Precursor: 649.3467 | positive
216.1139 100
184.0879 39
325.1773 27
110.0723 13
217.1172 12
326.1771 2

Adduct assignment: [2M+H]+
Which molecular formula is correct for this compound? C17H20N6O
Precursor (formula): C34H41N12O2+
Output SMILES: COC1CC(c2nnc3n2CCC3)N(c2ccc(C)c(C#N)n2)C1
Which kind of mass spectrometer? Bruker timsTOF Pro 2
CE: 60 eV
CCS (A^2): 245.2
